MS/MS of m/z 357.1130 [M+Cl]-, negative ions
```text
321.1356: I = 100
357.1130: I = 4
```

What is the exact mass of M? 322.1430. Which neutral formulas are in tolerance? C18H18N4O2 (+1.9 ppm), C10H19F5N4O2 (+2.4 ppm), C10H22N6O4S (+4.0 ppm); 21 CHNOPSFCl formulas within 5 ppm. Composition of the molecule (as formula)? C18H18N4O2. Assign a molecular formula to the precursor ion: C18H18ClN4O2-. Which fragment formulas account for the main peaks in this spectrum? 321.1356 C18H17N4O2-. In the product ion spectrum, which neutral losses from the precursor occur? ClH (hydrogen chloride) to 321.1356. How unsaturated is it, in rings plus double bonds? 12. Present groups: amide; benzene ring; pyrazole. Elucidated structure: Cc1cccc(C)c1NC(=O)CNC(=O)c1ccc2[nH]ncc2c1. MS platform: Orbitrap ID-X. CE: NCE 15.
